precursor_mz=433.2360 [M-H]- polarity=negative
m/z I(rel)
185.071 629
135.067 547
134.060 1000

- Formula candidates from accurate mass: C13H35FN8O5S (-0.6 ppm), C24H30N6O2 (+0.6 ppm), C16H31F5N6O2 (+0.9 ppm), C20H35FN2O7 (+1.0 ppm), C21H36F6S (-2.1 ppm); 47 CHNOPSFCl formulas within 5 ppm
- What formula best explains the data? C24H30N6O2
- Identify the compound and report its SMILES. C=CC(=O)Nc1cccc(Nc2cc(N3CCCCC3CCO)nc3c(CC)cnn23)c1
- Name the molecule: CDK12-IN-E9
- MS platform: Orbitrap ID-X
- Energy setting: 60% (normalized)
